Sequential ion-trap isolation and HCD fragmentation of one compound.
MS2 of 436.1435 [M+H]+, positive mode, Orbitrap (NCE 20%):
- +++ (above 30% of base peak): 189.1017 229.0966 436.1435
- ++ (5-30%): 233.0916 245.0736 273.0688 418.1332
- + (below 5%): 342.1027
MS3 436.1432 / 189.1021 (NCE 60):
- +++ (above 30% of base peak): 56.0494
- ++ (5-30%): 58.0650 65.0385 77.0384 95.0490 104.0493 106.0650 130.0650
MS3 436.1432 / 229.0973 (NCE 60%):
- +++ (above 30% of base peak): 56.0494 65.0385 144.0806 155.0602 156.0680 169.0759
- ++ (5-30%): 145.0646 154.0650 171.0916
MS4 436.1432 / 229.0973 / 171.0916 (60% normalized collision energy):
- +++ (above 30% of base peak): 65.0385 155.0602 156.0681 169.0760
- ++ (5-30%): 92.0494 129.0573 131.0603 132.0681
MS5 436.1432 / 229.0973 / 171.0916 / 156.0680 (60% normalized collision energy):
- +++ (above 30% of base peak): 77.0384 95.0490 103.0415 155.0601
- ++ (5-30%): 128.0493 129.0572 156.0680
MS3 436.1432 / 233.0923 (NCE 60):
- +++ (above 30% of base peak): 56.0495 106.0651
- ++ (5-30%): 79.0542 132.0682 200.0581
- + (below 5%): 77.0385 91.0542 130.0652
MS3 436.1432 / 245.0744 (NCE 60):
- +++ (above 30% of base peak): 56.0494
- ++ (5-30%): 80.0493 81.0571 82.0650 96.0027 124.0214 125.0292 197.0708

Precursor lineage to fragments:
C22H22N5O3S+, minus C11H9N3O2S gives C11H13N2O+
C22H22N5O3S+, minus C9H9N3OS gives C13H13N2O2+, minus C2H2O2 gives C11H11N2+, minus CH3 gives C10H8N2+
C22H22N5O3S+, minus C9H9N3O2 gives C13H13N2OS+
Question: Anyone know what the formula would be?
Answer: C22H21N5O3S
Question: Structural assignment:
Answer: Cc1c(C(=O)CSc2n[nH]c(COc3ccccc3)n2)c(=O)n(-c2ccccc2)n1C
